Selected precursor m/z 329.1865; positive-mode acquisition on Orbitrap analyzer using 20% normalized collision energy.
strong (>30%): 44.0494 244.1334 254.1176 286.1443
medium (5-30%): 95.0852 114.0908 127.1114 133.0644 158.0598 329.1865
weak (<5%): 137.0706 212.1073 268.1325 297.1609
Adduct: [M+H]+
Precursor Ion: C19H25N2O3+
Fragments: 254.1176 C16H16NO2+; 244.1334 C15H18NO2+; 44.0494 C2H6N+
Formula: C19H24N2O3
Smiles: C(=O)(CC(C)N)Nc1ccc(Oc2ccc(CCOC)cc2)cc1
